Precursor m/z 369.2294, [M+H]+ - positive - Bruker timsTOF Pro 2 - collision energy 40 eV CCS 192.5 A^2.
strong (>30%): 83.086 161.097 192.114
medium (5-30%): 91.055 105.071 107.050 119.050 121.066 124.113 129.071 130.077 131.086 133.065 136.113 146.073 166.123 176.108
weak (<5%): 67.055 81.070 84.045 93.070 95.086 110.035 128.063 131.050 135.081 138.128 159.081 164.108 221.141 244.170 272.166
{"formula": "C21H28N4O2", "smiles": "COc1ccccc1C1CCCN1C(=O)c1nnn(CC2CCCC2)c1C"}
